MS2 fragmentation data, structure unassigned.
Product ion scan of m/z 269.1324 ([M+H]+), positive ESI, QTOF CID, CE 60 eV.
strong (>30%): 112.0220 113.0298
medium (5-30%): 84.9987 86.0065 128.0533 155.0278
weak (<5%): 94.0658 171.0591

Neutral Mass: 268.1245
Fragments: 155.0278 C6H7N2OS+, 128.0533 C6H10NS+, 113.0298 C5H7NS+, 112.0220 C5H6NS+, 86.0065 C3H4NS+, 84.9987 C3H3NS+
Formula: C13H20N2O2S
Groups: amide; thiazole
Smiles: CC(C)c1ncc(C(=O)NC2(C)CCCOC2)s1
